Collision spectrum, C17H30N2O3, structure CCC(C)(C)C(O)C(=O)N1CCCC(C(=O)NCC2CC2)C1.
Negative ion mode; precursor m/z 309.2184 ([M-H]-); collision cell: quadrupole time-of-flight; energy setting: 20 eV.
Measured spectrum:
strong (>30%): 144.1032 181.1346 309.2193
medium (5-30%): 152.1106 112.0764
Collision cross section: 176.9
